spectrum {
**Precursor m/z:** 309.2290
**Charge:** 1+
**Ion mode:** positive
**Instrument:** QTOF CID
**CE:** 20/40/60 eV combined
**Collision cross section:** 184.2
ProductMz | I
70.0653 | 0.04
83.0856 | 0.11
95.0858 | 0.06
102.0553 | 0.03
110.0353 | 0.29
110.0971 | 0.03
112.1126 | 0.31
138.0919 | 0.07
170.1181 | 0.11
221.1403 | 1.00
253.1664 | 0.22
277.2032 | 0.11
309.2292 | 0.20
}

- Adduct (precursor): [M+H]+
- Mass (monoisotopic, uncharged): 308.2212
- What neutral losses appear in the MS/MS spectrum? C4H8 (butene) to 253.1664
- Based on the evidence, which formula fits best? C16H28N4O2
- Best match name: N-(1-tert-butyl-1H-pyrazol-4-yl)-4-methoxy-4-methylazepane-1-carboxamide
- Give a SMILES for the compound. COC1(C)CCCN(C(=O)Nc2cnn(C(C)(C)C)c2)CC1
